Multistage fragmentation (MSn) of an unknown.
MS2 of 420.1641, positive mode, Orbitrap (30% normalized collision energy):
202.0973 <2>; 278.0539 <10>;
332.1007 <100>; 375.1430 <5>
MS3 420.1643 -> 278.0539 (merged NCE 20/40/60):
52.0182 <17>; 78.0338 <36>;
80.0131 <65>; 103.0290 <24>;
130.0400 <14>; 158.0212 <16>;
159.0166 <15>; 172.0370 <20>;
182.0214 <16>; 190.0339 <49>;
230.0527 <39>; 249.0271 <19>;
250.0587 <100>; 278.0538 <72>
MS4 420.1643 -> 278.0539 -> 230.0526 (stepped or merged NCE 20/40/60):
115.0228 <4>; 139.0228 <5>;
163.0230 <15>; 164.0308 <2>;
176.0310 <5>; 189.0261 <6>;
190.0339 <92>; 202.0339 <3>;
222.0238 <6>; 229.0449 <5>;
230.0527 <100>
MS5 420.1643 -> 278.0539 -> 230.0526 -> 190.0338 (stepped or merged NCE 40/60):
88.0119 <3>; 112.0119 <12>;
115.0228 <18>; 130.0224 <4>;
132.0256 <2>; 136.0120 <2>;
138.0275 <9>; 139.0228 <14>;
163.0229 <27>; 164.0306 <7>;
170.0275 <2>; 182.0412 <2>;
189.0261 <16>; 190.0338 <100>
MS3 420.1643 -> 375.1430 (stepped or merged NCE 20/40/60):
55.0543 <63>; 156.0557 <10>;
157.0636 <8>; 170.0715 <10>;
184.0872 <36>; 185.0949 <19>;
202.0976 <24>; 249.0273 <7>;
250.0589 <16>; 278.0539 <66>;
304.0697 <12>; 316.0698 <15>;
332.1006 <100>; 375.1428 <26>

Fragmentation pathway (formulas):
C20H21F3N5O2+ -(C7H14N2O)-> C13H7F3N3O+
C20H21F3N5O2+ -(CH3NO)-> C19H18F3N4O+
Identify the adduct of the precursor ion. [M+H]+
Chemical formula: C20H20F3N5O2
Structure, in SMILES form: CC(NCc1nc2ccc(Oc3cc(F)c(F)c(F)c3)nc2n1C1CCC1)C(N)=O
